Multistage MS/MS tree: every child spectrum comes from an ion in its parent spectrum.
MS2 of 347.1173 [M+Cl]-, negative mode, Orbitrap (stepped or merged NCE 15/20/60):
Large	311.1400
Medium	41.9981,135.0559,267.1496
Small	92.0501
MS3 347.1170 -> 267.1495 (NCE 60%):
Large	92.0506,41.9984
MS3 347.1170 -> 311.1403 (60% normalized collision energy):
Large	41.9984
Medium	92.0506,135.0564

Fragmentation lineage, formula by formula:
C18H20ClN2O3- -(CHClO2)-> C17H19N2O-
C18H20ClN2O3- -(ClH)-> C18H19N2O3-
{"formula": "C18H20N2O3", "smiles": "Cc1ncc(C(=O)O)cc1C(=O)NCc1ccc(C(C)C)cc1"}
